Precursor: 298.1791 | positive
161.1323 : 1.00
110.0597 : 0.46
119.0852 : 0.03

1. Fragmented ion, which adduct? [M+H]+
2. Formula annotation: C19H23NO2
3. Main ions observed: 161.1323 C12H17+; 110.0597 C6H8NO+
4. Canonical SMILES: CC(C)Cc1ccc(C(C)C(=O)OCc2ccccn2)cc1
5. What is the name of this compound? ibuprofen piconol
6. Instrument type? Orbitrap ID-X
7. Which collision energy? NCE 30%
